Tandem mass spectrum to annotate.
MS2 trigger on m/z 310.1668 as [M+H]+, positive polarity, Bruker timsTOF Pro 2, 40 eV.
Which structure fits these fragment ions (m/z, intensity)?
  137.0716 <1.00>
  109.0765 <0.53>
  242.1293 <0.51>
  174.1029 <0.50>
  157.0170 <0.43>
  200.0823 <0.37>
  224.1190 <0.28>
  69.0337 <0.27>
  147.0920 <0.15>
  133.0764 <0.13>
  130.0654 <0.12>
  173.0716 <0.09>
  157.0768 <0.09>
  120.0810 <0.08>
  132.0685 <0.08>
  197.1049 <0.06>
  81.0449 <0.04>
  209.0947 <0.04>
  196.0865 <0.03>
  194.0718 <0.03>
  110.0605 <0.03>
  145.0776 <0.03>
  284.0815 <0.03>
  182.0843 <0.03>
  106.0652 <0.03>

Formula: C17H19N5O
Smiles: Cc1ccccc1-n1nccc1NC(=O)CCCn1cccn1
Name: N-[1-(2-methylphenyl)-1H-pyrazol-5-yl]-4-(1H-pyrazol-1-yl)butanamide
